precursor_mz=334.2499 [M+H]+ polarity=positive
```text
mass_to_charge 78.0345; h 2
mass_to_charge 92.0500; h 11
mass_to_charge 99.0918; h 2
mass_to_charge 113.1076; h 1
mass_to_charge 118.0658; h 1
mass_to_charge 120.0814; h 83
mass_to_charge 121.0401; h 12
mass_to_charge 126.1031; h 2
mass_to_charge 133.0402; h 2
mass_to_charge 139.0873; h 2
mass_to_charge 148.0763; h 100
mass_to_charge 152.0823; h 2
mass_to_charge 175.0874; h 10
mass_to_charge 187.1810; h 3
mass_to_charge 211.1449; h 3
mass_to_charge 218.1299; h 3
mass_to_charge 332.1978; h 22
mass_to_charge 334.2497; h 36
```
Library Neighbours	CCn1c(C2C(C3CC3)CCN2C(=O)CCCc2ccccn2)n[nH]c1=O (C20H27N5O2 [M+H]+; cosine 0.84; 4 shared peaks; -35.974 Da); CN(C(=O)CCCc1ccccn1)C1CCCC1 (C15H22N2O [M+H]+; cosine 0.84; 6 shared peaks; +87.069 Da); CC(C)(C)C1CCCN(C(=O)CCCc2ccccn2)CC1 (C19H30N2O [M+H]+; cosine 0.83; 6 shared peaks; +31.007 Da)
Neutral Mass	333.2416
Formula	C19H31N3O2
Fragments	218.1299 C12H16N3O+, 175.0874 C10H11N2O+, 148.0763 C9H10NO+, 120.0814 C8H10N+, 92.0500 C6H6N+
Smiles	CC(C)(C)C(O)CN1CCN(C(=O)CCCc2ccccn2)CC1
Instrument	Bruker timsTOF Pro 2
Collision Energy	stepped 20/40/60 eV
Ccs	192.7
